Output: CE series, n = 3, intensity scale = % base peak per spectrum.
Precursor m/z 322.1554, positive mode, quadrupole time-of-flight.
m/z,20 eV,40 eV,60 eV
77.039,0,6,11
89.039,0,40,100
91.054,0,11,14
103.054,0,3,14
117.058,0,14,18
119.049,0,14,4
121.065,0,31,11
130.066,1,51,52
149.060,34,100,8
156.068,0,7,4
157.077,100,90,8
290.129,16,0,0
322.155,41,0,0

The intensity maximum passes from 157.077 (C10H9N2+) at low energy to 89.039 (C7H5+) at high energy.
adduct: [M+H]+
formula: C19H19N3O2
name: 3-(methoxymethyl)-N-{[2-(1H-pyrazol-1-yl)phenyl]methyl}benzamide
smiles: COCc1cccc(C(=O)NCc2ccccc2-n2cccn2)c1
